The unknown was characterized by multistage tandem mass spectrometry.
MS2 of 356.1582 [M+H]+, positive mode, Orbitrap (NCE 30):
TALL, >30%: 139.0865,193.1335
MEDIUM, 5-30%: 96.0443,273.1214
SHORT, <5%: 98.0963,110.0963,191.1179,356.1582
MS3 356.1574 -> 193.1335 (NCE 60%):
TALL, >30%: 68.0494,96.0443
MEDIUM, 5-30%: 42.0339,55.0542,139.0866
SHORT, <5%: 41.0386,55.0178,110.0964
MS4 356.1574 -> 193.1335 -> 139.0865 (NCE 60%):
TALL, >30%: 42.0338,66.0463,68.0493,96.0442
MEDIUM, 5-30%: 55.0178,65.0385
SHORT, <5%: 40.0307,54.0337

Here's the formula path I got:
C17H21F3N3O2+ -(C6H4F3NO)-> C11H17N2O+ -(C4H6)-> C7H11N2O+
1. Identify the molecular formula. C17H20F3N3O2
2. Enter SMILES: Cc1cc(CN2CCCC(COc3ncccc3C(F)(F)F)C2)on1
